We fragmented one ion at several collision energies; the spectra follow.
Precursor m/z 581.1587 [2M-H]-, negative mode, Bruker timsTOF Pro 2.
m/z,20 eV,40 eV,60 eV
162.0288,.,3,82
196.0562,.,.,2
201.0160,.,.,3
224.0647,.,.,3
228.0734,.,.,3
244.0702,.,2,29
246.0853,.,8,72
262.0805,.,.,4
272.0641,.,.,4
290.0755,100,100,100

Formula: C11H12F3N3O3
Smiles: c1cc(C(F)(F)F)nnc1N1CCCC(O)(C(=O)O)C1
